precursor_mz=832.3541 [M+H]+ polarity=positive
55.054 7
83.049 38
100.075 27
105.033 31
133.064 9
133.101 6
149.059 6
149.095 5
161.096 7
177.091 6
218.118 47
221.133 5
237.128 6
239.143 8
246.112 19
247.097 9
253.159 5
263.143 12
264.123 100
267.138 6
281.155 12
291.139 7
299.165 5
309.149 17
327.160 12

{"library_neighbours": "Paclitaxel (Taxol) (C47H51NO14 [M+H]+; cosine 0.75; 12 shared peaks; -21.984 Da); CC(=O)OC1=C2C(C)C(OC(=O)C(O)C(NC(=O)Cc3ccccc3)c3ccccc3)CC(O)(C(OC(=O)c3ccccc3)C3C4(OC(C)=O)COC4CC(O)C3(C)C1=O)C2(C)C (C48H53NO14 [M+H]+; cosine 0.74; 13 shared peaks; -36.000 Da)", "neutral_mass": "831.3466", "formula": "C45H53NO14", "diagnostic_ions": "105.033 = benzoyl", "class": "Lipids and lipid-like molecules > Prenol lipids > Diterpenoids", "smiles": "CC=C(C)C(=O)NC(c1ccccc1)C(O)C(=O)OC1CC2(O)C(OC(=O)c3ccccc3)C3C4(OC(C)=O)COC4CC(O)C3(C)C(=O)C(OC(C)=O)C(=C1C)C2(C)C", "name": "Cephalomannine", "main_family": "Taxaceae", "instrument": "Orbitrap ID-X", "collision_energy": "NCE 20"}
